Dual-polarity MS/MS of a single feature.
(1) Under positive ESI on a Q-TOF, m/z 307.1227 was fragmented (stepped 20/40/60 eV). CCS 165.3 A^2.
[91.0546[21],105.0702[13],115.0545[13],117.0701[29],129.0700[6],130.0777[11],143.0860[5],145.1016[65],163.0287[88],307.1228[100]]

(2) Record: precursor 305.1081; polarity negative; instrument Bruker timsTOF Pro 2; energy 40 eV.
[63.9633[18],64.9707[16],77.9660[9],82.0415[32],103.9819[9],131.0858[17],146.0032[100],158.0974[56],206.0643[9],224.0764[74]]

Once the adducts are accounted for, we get 306.1154 from 307.1227 as [M+H]+; 306.1154 from 305.1081 as [M-H]-.
Q: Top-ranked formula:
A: C14H18N4O2S
Q: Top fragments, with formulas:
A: from the [M+H]+ precursor, 163.0287 C3H7N4O2S+; 145.1016 C11H13+; 117.0701 C9H9+; 105.0702 C8H9+; 91.0546 C7H7+
Q: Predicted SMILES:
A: C1CCC(CNS(=O)(=O)c2cnnn2C)c2ccccc21
